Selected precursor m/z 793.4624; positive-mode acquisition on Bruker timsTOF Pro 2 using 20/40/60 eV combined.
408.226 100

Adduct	[2M+Na]+
Formula	C22H31N3O3
Fragments	408.226 C22H31N3NaO3+
